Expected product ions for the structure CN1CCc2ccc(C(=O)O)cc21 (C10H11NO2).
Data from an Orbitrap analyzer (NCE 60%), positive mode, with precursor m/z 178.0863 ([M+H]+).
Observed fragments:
m/z:79.054 | int:6 | ann:C6H7+; m/z:86.003 | int:100; m/z:91.054 | int:10 | ann:C7H7+; m/z:95.049 | int:3 | ann:C6H7O+; m/z:103.054 | int:3 | ann:C8H7+; m/z:104.049 | int:4 | ann:C7H6N+; m/z:105.070 | int:29 | ann:C8H9+; m/z:117.057 | int:6 | ann:C8H7N+; m/z:118.065 | int:60 | ann:C8H8N+; m/z:144.044 | int:12 | ann:C9H6NO+; m/z:150.091 | int:30 | ann:C9H12NO+; m/z:162.055 | int:34 | ann:C9H8NO2+; m/z:163.063 | int:18 | ann:C9H9NO2+
